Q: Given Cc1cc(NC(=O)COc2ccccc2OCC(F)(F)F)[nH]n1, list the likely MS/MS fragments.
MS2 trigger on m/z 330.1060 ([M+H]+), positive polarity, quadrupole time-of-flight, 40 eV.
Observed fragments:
* 83.0608/9 "C4H7N2+"
* 96.0560/8 "C4H6N3+"
* 97.0637/100 "C6H9O+"
* 110.0719/37
* 121.0289/3 "C7H5O2+"
* 121.0637/2 "C8H9O+"
* 122.0368/17
* 124.0513/3
* 138.0669/13
* 153.0351/2 "C8H6FO2+"
* 177.0525/3 "C8H8F3O+"
* 185.0413/5 "C9H7F2O2+"
* 202.0760/6
* 205.0479/8 "C9H8F3O2+"
* 229.0852/4
* 230.0430/3 "C10H7F3NO2+"
